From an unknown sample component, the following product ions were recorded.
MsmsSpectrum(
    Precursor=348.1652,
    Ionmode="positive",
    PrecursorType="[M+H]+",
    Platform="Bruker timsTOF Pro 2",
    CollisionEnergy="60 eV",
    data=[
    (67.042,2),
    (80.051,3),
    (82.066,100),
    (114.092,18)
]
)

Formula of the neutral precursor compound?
C14H20F3N5O2
What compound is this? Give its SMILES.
COC1CC(C(=O)NCCNc2nccc(C(F)(F)F)n2)N(C)C1
